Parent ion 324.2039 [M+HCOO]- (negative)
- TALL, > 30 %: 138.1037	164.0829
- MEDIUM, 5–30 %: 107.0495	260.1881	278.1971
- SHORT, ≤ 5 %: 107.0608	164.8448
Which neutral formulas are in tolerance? C14H25N5O (-0.8 ppm), C13H29NO5 (+4.0 ppm), C13H30ClN3O (-7.3 ppm); 6 CHNOPSFCl formulas within 10 ppm. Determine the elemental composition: C14H25N5O. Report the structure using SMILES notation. Cc1[nH]ncc1CCCNC(=O)NC1CCCC1CN. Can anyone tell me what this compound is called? 1-[2-(aminomethyl)cyclopentyl]-3-[3-(5-methyl-1H-pyrazol-4-yl)propyl]urea. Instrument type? Bruker timsTOF Pro 2. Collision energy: 40 eV. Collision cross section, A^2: 179.3.
